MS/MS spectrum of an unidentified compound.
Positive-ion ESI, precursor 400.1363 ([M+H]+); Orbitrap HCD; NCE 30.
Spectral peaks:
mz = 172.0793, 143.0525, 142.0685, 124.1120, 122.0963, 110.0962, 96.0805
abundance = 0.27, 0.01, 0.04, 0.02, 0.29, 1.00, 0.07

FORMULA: C17H25N3O4S2
SMILES: CCNS(=O)(=O)c1ccc(C(=O)N=S2(=O)CCCC3(CCCN3)C2)cc1
